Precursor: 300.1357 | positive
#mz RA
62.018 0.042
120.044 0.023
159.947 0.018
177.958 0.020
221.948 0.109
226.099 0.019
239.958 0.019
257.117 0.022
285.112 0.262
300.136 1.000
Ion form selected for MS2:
[M]+
Assigned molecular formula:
C18H20O4
Annotated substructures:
methoxy; benzene ring
Write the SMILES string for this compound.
COc1cc2c(cc1OC)-c1cc(OC)c(OC)cc1CC2
Name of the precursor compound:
2,3,6,7-tetramethoxy-9,10-dihydrophenanthrene
Which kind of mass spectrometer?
Orbitrap ID-X
Which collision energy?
20% (normalized)
